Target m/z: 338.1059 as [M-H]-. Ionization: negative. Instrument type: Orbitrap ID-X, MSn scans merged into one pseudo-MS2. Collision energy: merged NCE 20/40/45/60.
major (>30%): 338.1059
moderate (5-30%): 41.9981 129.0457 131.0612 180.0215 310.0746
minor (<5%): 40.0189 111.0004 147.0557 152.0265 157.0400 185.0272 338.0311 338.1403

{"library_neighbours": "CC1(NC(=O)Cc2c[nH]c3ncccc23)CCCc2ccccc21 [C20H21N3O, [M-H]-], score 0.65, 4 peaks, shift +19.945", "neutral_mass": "339.1138", "formula": "C19H18ClN3O", "groups": "amide; benzene ring; pyridine; aryl chloride", "smiles": "c1ccnc2[nH]cc(CC(=O)NC3(c4ccc(Cl)cc4)CCC3)c12"}
